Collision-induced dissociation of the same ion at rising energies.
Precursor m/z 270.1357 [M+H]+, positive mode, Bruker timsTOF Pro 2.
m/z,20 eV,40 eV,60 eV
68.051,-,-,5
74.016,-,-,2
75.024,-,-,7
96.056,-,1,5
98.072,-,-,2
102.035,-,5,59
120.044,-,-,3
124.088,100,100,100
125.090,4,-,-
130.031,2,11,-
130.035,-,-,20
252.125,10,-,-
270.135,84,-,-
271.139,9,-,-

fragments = 252.125 C14H14N5+; 124.088 C6H10N3+; 102.035 C7H4N+
formula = C14H15N5O
smiles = Cc1nnc(CCNC(=O)c2cccc(C#N)c2)n1C
